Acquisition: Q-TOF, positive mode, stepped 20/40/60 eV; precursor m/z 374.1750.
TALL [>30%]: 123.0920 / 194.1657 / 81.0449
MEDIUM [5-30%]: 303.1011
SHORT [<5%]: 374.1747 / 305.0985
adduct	[M+H]+
precursor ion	C19H25ClN5O+
fragments	194.1657 C11H20N3+, 123.0920 C7H11N2+, 81.0449 C4H5N2+
formula	C19H24ClN5O
smiles	CCCN(Cc1ccn(C(C)C)n1)Cc1nnc(-c2ccccc2Cl)o1
